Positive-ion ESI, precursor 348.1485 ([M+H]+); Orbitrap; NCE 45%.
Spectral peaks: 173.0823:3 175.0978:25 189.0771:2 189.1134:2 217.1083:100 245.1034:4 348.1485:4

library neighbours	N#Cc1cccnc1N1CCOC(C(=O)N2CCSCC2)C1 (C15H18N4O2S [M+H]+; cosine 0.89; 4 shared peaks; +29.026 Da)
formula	C16H21N5O2S
precursor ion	C16H22N5O2S+
smiles	Cc1cc2c(N3CCOC(C(=O)N4CCSCC4)C3)nccn2n1
